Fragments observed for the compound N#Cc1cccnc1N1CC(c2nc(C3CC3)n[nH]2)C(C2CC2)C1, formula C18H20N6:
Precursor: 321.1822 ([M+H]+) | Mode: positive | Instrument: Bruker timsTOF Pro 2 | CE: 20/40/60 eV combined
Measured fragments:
strong (>30%): 321.1830 [C18H21N6+]
medium (5-30%): 212.1190 [C13H14N3+] 202.1347 [C12H16N3+] 190.1349 [C11H16N3+] 170.0725 [C10H8N3+] 148.0878 [C8H10N3+] 132.0567 [C7H6N3+] 110.0721 [C5H8N3+]
